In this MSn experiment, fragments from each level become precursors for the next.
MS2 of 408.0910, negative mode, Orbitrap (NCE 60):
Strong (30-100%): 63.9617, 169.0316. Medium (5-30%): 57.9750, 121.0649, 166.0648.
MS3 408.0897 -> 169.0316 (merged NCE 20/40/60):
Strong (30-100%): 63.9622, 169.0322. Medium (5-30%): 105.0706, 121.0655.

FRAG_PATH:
C22H18NO5S- -(C14H9NO3)-> C8H9O2S-
Which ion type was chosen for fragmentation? [M-H]-
Anyone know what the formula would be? C22H19NO5S
Connectivity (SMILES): CCc1ccc(S(=O)(=O)Nc2cc3c(C(=O)O)c(C)oc3c3ccccc23)cc1
